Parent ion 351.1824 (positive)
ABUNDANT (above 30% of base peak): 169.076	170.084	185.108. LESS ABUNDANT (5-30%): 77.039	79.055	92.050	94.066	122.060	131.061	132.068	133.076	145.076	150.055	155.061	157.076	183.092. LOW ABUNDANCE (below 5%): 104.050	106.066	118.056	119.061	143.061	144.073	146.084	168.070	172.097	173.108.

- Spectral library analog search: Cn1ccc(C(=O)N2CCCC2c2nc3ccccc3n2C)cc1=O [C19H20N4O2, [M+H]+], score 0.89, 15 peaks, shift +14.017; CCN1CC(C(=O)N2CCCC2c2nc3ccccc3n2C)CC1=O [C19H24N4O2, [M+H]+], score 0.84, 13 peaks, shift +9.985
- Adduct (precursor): [M+H]+
- Formulas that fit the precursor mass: C15H25F3N4S (-0.2 ppm), C11H24FN8O2P (+2.1 ppm), C20H22N4O2 (+2.4 ppm), C12H23F5N4O2 (+2.9 ppm), C15H28FN2O4P (-5.6 ppm); 45 CHNOPSFCl formulas within 10 ppm
- Elemental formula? C20H22N4O2
- For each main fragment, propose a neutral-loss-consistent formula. 185.108 C12H13N2+, 170.084 C11H10N2+, 169.076 C11H9N2+, 157.076 C10H9N2+, 155.061 C10H7N2+, 133.076 C8H9N2+, 122.060 C7H8NO+, 77.039 C6H5+
- Which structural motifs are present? amide, benzene ring, pyridine, pyrrolidine, imidazole
- SMILES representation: CCc1cc(C(=O)N2CCCC2c2nc3ccccc3n2C)cc(=O)[nH]1
- Which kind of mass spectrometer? Bruker timsTOF Pro 2
- Energy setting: 60 eV
- Collision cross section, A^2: 193.0
